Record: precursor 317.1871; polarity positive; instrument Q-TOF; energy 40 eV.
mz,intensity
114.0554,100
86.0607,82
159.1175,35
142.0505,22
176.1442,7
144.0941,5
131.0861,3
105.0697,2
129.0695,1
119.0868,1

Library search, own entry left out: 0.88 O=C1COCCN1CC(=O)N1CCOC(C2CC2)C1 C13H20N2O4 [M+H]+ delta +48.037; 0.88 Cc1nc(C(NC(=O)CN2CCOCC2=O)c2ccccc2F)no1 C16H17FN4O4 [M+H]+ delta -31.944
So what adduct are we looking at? [M+H]+
Identify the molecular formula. C18H24N2O3
Precursor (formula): C18H25N2O3+
Identify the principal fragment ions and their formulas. 176.1442 C12H18N+; 159.1175 C12H15+; 142.0505 C6H8NO3+; 114.0554 C5H8NO2+; 86.0607 C4H8NO+
Which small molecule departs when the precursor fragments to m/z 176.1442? C6H7NO3
What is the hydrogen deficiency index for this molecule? 8
SMILES: Cc1ccc(C)c(C2CCCN2C(=O)CN2CCOCC2=O)c1
Assigned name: 4-{2-[2-(2,5-dimethylphenyl)pyrrolidin-1-yl]-2-oxoethyl}morpholin-3-one
